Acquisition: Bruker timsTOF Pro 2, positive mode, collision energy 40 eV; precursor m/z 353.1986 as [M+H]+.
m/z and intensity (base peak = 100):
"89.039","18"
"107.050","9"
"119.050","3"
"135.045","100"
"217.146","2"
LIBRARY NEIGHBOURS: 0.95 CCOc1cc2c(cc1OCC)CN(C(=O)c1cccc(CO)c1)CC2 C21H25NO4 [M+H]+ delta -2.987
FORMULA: C20H24N4O2
FRAGMENTS: 135.045 C8H7O2+; 107.050 C7H7O+; 89.039 C7H5+
SMILES: O=C(c1cccc(CO)c1)N1CC(c2nc(C3CC3)n[nH]2)C(C2CC2)C1
